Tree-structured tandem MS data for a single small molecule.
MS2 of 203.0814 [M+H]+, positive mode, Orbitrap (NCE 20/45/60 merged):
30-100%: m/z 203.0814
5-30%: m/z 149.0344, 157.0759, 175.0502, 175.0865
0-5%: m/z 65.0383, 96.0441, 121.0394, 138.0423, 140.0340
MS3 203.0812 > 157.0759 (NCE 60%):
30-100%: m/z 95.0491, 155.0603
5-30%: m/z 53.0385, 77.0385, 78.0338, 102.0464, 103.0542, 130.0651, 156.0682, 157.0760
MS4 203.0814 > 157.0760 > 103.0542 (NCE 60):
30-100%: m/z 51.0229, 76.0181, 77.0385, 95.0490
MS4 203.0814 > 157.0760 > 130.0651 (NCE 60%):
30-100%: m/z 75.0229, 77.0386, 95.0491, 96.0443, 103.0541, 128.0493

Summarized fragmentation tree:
C11H11N2O2+ -(CH2O2)-> C10H9N2+ -(C2H2N2)-> C8H7+
C11H11N2O2+ -(CH2O2)-> C10H9N2+ -(CHN)-> C9H8N+
Empirical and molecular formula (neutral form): C11H10N2O2. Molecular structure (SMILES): O=C(O)c1ccc2nc(C3CC3)cn2c1.
